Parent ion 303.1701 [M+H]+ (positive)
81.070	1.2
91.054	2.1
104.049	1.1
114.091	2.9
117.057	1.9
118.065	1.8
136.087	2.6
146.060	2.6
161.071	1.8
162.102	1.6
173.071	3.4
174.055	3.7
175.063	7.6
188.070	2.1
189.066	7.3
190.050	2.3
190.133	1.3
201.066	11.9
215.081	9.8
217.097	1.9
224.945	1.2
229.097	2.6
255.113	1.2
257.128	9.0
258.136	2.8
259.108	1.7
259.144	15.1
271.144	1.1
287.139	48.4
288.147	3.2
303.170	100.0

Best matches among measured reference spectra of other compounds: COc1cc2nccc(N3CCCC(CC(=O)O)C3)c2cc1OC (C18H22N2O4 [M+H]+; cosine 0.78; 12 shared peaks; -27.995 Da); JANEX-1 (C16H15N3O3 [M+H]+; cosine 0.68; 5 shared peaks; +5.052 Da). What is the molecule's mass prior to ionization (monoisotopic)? 302.1630. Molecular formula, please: C17H22N2O3. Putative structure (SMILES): COc1cc2nccc(N3CCC(CO)CC3)c2cc1OC. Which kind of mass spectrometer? Orbitrap ID-X, MSn scans merged into one pseudo-MS2. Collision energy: NCE 20/40/60 merged.
